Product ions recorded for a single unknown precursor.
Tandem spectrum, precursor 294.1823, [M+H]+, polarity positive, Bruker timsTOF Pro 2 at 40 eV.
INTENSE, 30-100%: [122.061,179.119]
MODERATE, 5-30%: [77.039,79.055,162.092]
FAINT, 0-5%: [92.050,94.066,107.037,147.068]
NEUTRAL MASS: 293.1739
PRECURSOR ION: C15H24N3O3+
FRAGMENTS: 179.119 C10H15N2O+, 162.092 C10H12NO+, 122.061 C7H8NO+, 94.066 C6H8N+, 77.039 C6H5+
FORMULA: C15H23N3O3
RDBE: 6
GROUPS: amide; methoxy; secondary amine; pyridine; morpholine
SMILES: CCC(NCc1cccc(OC)n1)C(=O)N1CCOCC1
